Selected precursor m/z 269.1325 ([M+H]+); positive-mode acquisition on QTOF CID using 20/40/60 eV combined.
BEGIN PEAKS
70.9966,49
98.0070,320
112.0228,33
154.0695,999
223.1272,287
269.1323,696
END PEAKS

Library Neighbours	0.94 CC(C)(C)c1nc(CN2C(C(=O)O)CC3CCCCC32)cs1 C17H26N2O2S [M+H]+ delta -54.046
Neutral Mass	268.1245
Formula	C13H20N2O2S
Smiles	CC(C)(C)c1nc(CN2CCCC2C(=O)O)cs1
